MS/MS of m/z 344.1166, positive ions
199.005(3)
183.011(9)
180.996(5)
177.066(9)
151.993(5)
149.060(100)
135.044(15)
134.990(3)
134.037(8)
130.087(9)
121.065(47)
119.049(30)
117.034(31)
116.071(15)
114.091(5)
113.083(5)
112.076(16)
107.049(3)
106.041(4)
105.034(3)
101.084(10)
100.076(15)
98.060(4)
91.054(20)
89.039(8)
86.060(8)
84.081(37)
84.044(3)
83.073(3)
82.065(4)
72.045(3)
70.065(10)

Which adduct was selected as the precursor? [M+H]+
What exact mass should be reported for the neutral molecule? 343.1090
Q: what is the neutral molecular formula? C15H21NO6S
Rings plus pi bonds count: 6
Structure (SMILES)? COC(=O)c1ccc(C)c(S(=O)(=O)N2CC(CO)OCC2C)c1
Which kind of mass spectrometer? Bruker timsTOF Pro 2
Collision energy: 40 eV
CCS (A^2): 169.7
